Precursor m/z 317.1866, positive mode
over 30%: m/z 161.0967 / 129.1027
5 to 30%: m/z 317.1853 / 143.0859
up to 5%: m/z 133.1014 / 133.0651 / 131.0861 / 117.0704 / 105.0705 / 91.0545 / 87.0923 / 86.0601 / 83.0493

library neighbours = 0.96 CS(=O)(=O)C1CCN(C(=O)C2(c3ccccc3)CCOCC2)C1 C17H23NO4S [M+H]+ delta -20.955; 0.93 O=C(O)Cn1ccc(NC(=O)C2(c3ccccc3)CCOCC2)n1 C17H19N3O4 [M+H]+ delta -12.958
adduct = [M+H]+
candidate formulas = C15H25FN2O4 (-1.6 ppm), C18H24N2O3 (+2.0 ppm), C12H26F2N2O5 (-5.2 ppm), C13H22F2N6O (-9.5 ppm); 24 CHNOPSFCl formulas within 10 ppm
formula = C18H24N2O3
groups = amide; benzene ring; piperazine
smiles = C1CN(C(C)=O)CCN1C(=O)C1(c2ccccc2)CCOCC1
name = 1-[4-(4-phenyloxane-4-carbonyl)piperazin-1-yl]ethan-1-one
instrument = Bruker timsTOF Pro 2
collision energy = 20 eV
ccs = 171.4
